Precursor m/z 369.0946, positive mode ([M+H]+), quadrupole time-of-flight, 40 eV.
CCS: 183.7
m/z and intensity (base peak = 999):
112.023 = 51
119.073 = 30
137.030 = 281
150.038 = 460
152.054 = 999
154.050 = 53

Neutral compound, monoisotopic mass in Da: 368.0864. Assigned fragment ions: 152.054 C8H10NS+, 150.038 C8H8NS+, 137.030 C7H7NS+, 112.023 C5H6NS+. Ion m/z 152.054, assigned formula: C8H10NS+. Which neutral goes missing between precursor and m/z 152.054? C8H11NO4S. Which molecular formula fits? C16H20N2O4S2. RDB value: 8. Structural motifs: methoxy, sulfonamide, benzene ring, thiazole. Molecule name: N-[cyclopropyl(5-methyl-1,3-thiazol-2-yl)methyl]-3,5-dimethoxybenzene-1-sulfonamide. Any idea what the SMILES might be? COc1cc(OC)cc(S(=O)(=O)NC(c2ncc(C)s2)C2CC2)c1.
